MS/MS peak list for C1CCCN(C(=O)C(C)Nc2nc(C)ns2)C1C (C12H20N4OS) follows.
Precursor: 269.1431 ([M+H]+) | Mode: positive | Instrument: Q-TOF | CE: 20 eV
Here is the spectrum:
Peak m/z | rel_int
100.112 | 65
101.017 | 4
142.044 | 100
170.039 | 55
269.144 | 57
Collision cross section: 163.6
